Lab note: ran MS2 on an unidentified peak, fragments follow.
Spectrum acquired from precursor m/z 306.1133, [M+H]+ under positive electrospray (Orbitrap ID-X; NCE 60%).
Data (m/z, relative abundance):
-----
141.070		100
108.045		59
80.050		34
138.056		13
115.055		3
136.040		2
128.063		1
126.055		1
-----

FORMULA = C19H15NO3
SMILES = O=C(Cc1ccc2ccccc2c1)Nc1ccc2c(c1)OCO2
